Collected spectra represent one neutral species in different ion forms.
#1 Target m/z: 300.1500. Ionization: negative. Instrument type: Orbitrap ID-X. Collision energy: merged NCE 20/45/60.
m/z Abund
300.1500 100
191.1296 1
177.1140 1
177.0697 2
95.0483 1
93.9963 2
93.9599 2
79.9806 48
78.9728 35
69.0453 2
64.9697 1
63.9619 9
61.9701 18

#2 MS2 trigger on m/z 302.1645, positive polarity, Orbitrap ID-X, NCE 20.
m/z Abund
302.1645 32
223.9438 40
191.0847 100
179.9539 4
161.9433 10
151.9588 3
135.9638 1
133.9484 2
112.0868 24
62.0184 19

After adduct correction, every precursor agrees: 301.1573 from 300.1500 as [M-H]-; 301.1572 from 302.1645 as [M+H]+.
1. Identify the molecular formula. C12H23N5O2S
2. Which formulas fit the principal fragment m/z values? from the [M+H]+ precursor, 191.0847 C7H15N2O2S+, 112.0868 C5H10N3+, 62.0184 C2H6S+
3. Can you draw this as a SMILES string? CCn1c(C)nnc1CN1CCCCC1CS(N)(=O)=O
